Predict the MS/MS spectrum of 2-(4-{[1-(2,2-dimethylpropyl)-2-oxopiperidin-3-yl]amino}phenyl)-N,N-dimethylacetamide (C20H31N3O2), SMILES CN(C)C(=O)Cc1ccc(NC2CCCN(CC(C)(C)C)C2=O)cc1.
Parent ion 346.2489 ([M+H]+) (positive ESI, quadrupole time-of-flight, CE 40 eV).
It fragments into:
[328.2386 3; 273.1968 33; 233.1635 7; 231.1499 100; 186.0919 19; 185.1079 3; 158.0969 18; 143.0734 9; 140.1440 51; 130.0657 3; 106.0656 33; 70.0655 11]
